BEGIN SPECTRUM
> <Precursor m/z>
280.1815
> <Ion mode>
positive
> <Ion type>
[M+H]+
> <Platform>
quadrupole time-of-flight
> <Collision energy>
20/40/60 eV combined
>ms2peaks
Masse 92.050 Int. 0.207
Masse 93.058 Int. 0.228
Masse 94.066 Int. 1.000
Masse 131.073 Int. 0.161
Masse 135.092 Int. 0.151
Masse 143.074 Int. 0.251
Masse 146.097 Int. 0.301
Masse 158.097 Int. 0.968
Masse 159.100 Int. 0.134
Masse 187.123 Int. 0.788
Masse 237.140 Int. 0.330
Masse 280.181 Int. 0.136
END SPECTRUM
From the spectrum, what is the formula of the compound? C18H21N3. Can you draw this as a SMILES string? Cc1ccc2[nH]c(CN(C)Cc3cccnc3)cc2c1C.
